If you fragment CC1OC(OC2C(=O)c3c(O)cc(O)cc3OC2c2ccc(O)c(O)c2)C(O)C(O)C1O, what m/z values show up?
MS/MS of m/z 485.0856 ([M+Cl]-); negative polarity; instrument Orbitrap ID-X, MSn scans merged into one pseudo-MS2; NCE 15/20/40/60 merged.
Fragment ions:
| m/z | rel. int. | ion |
|---|---|---|
| 65.0031 | 16 | C4HO- |
| 107.0137 | 26 | C6H3O2- |
| 125.0242 | 19 | C6H5O3- |
| 150.0320 | 24 | C8H6O3- |
| 151.0034 | 100 | C7H3O4- |
| 151.0396 | 28 | C8H7O3- |
| 152.0111 | 27 | C7H4O4- |
| 178.9980 | 12 | C8H3O5- |
| 180.0061 | 14 | C8H4O5- |
| 285.0402 | 40 | C15H9O6- |
| 303.0508 | 39 | C15H11O7- |
| 449.1090 | 47 | C21H21O11- |
